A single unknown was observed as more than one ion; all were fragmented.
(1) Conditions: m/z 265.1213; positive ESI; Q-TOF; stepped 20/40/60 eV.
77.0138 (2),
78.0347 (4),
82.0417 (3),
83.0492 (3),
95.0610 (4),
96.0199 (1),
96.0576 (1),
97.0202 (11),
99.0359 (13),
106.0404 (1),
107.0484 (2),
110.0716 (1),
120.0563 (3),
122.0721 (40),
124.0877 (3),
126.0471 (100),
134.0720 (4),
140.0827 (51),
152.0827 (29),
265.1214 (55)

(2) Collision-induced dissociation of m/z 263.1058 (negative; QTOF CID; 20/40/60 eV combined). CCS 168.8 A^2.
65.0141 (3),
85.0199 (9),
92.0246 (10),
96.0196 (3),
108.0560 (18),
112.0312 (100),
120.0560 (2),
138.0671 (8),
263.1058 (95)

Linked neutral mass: 264.1140 from 265.1213 as [M+H]+; 264.1131 from 263.1058 as [M-H]-
{"formula": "C11H13FN6O", "fragments": "from the [M+H]+ precursor, 152.0827 C7H10N3O+; 140.0827 C6H10N3O+; 126.0471 C5H5FN3+; 99.0359 C4H4FN2+; 97.0202 C4H2FN2+", "smiles": "Fc1cnc(NCC2CCOC2c2ncn[nH]2)nc1"}
